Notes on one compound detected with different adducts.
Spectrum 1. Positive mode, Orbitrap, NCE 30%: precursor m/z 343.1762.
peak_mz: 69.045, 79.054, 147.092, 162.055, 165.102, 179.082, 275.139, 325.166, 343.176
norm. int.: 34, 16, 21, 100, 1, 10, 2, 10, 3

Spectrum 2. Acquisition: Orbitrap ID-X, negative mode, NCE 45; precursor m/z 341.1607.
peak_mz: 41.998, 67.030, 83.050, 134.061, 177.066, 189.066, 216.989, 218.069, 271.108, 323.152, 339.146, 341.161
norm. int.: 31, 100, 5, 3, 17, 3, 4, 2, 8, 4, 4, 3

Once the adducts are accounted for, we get 342.1689 from 343.1762 as [M+H]+, 342.1680 from 341.1607 as [M-H]-.
{"formula": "C18H22N4O3", "fragments": "from the [M-H]- precursor, 323.152 C18H19N4O2-, 177.066 C9H9N2O2-, 83.050 C5H7O-, 67.030 C3H3N2-, 41.998 CNO-", "smiles": "O=C(NC1CC(Cn2cccn2)CC1O)c1cnc2c(c1)CCCO2"}
